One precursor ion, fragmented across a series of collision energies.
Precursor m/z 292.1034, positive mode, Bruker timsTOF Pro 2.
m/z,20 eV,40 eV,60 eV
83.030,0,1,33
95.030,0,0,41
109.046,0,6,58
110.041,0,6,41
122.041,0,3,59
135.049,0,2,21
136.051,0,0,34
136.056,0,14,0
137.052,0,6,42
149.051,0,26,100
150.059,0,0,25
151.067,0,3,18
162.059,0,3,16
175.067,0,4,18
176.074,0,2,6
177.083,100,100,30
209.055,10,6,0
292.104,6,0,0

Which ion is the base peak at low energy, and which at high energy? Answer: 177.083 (C10H10FN2+) and 149.051 (C8H6FN2+), respectively.
Which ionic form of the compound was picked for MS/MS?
[M+H]+
Annotate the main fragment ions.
177.083 C10H10FN2+; 175.067 C10H8FN2+; 162.059 C9H7FN2+; 151.067 C8H8FN2+; 150.059 C8H7FN2+; 149.051 C8H6FN2+; 137.052 C7H6FN2+; 109.046 C7H6F+
From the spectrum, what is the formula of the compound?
C13H14FN5S
What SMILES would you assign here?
CCn1c(CSc2nncn2C)nc2cc(F)ccc21
Give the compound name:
1-ethyl-5-fluoro-2-{[(4-methyl-4H-1,2,4-triazol-3-yl)sulfanyl]methyl}-1H-1,3-benzodiazole
